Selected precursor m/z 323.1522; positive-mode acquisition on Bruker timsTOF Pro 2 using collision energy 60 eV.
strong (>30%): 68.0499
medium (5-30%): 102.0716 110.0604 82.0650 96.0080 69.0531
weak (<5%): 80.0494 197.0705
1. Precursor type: [M+H]+
2. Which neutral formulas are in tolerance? C15H19FN4O3 (+2.5 ppm), C13H24FN2O4P (-2.6 ppm), C13H16F2N8 (-5.2 ppm), C13H19ClN8 (+8.7 ppm), C12H20F6N2O (-9.5 ppm); 37 CHNOPSFCl formulas within 10 ppm
3. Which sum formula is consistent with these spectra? C15H19FN4O3
4. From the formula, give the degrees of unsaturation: 8
5. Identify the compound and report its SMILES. Cc1noc(C)c1CN1CC(F)CC1CNC(=O)c1ccon1
6. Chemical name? N-{[(2S,4S)-1-[(3,5-dimethyl-1,2-oxazol-4-yl)methyl]-4-fluoropyrrolidin-2-yl]methyl}-1,2-oxazole-3-carboxamide
